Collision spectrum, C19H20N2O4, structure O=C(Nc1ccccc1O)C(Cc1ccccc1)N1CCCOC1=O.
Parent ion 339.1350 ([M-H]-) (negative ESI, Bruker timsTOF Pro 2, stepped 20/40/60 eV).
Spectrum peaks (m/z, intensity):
101.0397=27
107.0375=22
108.0458=149
118.0298=33
134.0252=208
220.0769=106
238.0881=999
339.1348=66
CCS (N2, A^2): 179.5
